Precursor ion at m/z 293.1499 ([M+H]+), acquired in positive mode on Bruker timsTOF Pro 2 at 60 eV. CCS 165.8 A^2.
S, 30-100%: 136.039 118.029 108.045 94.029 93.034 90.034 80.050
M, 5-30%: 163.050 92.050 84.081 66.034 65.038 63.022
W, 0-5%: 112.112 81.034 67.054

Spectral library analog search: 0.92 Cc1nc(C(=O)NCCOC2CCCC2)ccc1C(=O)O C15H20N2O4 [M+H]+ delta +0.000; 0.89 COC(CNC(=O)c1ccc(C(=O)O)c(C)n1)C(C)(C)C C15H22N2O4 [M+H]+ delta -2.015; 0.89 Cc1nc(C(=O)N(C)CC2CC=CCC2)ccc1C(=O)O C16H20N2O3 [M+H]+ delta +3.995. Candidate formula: C15H20N2O4. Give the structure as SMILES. CCN(CC1CCCO1)C(=O)c1ccc(C(=O)O)c(C)n1.
